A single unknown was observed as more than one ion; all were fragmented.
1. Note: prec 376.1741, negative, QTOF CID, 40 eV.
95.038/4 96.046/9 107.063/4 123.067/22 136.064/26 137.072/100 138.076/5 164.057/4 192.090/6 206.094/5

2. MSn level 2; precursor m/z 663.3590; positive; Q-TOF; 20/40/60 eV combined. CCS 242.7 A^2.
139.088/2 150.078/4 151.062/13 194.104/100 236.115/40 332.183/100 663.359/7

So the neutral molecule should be 331.1759 from 376.1741 as [M+HCOO]-; 331.1759 from 663.3590 as [2M+H]+.
Formula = C15H21N7O2
Fragments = from the [2M+H]+ precursor, 332.183 C15H22N7O2+; 236.115 C10H14N5O2+; 194.104 C8H12N5O+; 151.062 C6H7N4O+; 150.078 C6H8N5+
Name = 3-(3,5-dimethyl-1H-pyrazol-4-yl)-4-{4H,5H,6H,7H-[1,2,4]triazolo[1,5-a]pyrimidine-2-carbonyl}morpholine
Smiles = Cc1n[nH]c(C)c1C1COCCN1C(=O)c1nc2n(n1)CCCN2
